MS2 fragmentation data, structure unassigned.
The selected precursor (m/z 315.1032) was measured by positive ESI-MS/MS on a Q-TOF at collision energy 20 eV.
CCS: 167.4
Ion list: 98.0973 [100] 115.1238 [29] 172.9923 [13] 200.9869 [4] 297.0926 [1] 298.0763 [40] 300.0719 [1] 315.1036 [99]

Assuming [M+H]+, what neutral mass results? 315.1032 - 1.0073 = 314.0959 Da.
Elemental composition C15H20Cl2N2O (+2.1 ppm, RDBE 6), picked from 63 formulas within 10 ppm.
Can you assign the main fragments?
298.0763 C15H18Cl2NO+, loss of ammonia (H3N)
200.9869 C9H7Cl2O+, loss of C6H14N2
172.9923 C8H7Cl2+, loss of C7H14N2O
115.1238 C6H15N2+, loss of C9H6Cl2O
98.0973 C6H12N+, loss of C9H9Cl2NO
Interpreted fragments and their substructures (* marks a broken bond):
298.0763 *C1CCN(C(=O)CCc2cccc(Cl)c2Cl)C(C)C1
200.9869 *C(=O)CCc1cccc(Cl)c1Cl
172.9923 *CCc1cccc(Cl)c1Cl
115.1238 *N1CCC(N)CC1C
Pretty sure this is CC1CC(N)CCN1C(=O)CCc1cccc(Cl)c1Cl - formula checks out as C15H20Cl2N2O.
